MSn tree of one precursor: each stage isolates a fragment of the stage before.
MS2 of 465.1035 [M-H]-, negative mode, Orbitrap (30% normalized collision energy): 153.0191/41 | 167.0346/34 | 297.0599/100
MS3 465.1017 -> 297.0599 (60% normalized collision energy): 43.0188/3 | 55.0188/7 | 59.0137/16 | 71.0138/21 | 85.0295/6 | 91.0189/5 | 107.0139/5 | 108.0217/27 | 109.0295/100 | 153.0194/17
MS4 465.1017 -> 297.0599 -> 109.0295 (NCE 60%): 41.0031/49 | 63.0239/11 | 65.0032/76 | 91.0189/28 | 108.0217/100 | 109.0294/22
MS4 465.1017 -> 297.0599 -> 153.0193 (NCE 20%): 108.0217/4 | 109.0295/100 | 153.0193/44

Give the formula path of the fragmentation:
C21H21O12- -(C8H8O4)-> C13H13O8- -(C7H8O6)-> C6H5O2-
C21H21O12- -(C8H8O4)-> C13H13O8- -(C6H8O4)-> C7H5O4-
Formula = C21H22O12
Class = Hydrolyzable tannins
Smiles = COc1cc(C(=O)O)ccc1OC1OC(COC(=O)c2ccc(O)c(O)c2)C(O)C(O)C1O
